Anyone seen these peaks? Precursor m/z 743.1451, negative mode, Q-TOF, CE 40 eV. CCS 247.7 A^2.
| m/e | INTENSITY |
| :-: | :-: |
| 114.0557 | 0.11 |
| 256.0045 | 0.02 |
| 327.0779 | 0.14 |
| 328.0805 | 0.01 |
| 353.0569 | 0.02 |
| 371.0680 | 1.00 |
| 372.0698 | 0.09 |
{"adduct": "[2M-H]-", "neutral_mass": "372.0755", "formula": "C16H15F3N2O3S", "groups": "carboxylic acid; amide; benzene ring; pyrrolidine; thiazole; trifluoromethyl", "smiles": "O=C(O)C1CCCN1C(=O)CCc1nc2cc(C(F)(F)F)ccc2s1"}
